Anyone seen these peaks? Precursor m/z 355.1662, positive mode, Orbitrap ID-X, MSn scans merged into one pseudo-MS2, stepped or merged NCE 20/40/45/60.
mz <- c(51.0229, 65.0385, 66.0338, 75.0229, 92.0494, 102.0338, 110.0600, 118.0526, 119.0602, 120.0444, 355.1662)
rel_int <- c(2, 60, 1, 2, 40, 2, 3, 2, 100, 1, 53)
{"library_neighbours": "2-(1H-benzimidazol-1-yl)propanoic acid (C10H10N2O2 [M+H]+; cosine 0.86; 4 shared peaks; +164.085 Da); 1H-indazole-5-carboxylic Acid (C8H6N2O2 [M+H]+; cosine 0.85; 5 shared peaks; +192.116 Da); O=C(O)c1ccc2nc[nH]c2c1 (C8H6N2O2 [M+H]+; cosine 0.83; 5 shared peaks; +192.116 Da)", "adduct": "[M+H]+", "formula": "C21H18N6", "fragments": "92.0494 C6H6N+", "rdbe": "16", "smiles": "Nc1ccc(-c2nc(-c3ccc(N)cc3)nc(-c3ccc(N)cc3)n2)cc1"}
